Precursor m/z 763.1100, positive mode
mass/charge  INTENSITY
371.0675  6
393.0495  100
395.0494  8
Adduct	[2M+Na]+
Formula	C16H13F3N2O3S
Precursor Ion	C32H26F6N4NaO6S2+
Instrument	Bruker timsTOF Pro 2
Collision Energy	20 eV
Ccs	253.4
